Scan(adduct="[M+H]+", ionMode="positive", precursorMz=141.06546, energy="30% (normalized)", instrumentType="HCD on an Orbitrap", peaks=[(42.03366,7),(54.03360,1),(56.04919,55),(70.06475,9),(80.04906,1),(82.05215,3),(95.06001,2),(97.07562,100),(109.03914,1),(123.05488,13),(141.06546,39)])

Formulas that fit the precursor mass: C6H8N2O2 (-2.8 ppm). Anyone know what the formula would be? C6H8N2O2. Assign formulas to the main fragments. 123.05488 C6H7N2O+; 97.07562 C5H9N2+; 82.05215 C4H6N2+. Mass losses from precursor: H2O (water) to 123.05488, CO2 (carbon dioxide) to 97.07562. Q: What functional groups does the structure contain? carboxylic acid, pyrazole. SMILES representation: Cc1cnn(C)c1C(=O)O. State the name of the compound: 1,4-dimethyl-1H-pyrazole-5-carboxylic acid.
